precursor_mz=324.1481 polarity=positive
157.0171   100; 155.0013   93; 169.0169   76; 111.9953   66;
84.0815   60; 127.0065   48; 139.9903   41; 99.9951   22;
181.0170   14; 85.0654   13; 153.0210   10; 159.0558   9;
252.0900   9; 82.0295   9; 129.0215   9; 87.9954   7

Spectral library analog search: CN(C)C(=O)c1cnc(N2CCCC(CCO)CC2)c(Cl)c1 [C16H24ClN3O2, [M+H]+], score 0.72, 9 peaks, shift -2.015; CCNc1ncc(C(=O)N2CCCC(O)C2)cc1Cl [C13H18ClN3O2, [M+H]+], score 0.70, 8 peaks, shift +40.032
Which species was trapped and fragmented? [M+H]+
Possible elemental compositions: C12H23FN3O4P (-0.6 ppm), C16H22ClN3O2 (+2.4 ppm), C15H22N3O3P (+2.9 ppm), C14H18FN5O3 (+4.5 ppm), C12H20F3N5S (+5.2 ppm); 35 CHNOPSFCl formulas within 10 ppm
Formula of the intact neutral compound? C16H22ClN3O2
Which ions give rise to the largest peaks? 181.0170 C8H6ClN2O+, 169.0169 C7H6ClN2O+, 157.0171 C6H6ClN2O+, 155.0013 C6H4ClN2O+, 139.9903 C6H3ClNO+, 127.0065 C5H4ClN2+, 111.9953 C5H3ClN+, 84.0815 C5H10N+
Functional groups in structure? amide; pyridine; piperidine; aryl chloride
Annotated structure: O=C(c1cnc(NCC2CCCO2)c(Cl)c1)N1CCCCC1
MS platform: Bruker timsTOF Pro 2
Which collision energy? 60 eV
Collision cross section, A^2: 179.2
